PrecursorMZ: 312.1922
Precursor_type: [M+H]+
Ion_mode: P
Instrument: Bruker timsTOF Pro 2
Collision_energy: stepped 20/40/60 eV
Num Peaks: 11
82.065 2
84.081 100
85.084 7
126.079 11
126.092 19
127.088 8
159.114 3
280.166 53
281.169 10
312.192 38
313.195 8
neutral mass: 311.1845
precursor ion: C15H26N3O4+
fragments: 280.166 C14H22N3O3+; 159.114 C7H15N2O2+; 127.088 C6H11N2O+; 126.092 C7H12NO+; 126.079 C6H10N2O+; 84.081 C5H10N+
neutral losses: CH4O (methanol) to 280.166
formula: C15H25N3O4
rdbe: 5
groups: amide; lactam; methoxy; piperazine; pyrrolidine
smiles: COCCN1CCN(C(=O)C2(C)CCN(C(C)=O)C2)CC1=O
name: 4-(1-acetyl-3-methylpyrrolidine-3-carbonyl)-1-(2-methoxyethyl)piperazin-2-one
